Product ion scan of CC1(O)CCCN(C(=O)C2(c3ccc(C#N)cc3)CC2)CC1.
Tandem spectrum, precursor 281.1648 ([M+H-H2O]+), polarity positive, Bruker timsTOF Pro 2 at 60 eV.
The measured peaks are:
minor [below 5%]: 67.0545 [C5H7+] / 77.0392 [C6H5+] / 91.0546 [C7H7+] / 102.0476 / 113.0392 [C9H5+]. moderate [5-30%]: 89.0392 / 142.0657 [C10H8N+]. major [above 30% of base peak]: 115.0552 [C9H7+] / 116.0507 [C8H6N+] / 140.0507 [C10H6N+].
CCS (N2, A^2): 169.0
